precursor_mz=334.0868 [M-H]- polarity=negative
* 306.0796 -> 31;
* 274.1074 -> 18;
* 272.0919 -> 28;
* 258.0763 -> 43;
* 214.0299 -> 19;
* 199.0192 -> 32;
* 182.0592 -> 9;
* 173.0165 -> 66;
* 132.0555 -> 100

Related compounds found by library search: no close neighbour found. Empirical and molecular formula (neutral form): C16H13N7S. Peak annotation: 173.0165 C9H5N2S-. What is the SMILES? Cc1cccnc1Nc1nc(-c2cccc(-n3cnnn3)c2)cs1. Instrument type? Orbitrap ID-X. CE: 30% (normalized).
